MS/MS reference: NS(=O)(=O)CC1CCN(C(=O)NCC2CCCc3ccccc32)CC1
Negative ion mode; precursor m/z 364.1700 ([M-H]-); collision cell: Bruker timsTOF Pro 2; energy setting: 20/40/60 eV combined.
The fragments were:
strong (>30%): 177.071
medium (5-30%): 364.171 79.982 78.974
Ion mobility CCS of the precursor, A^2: 191.3
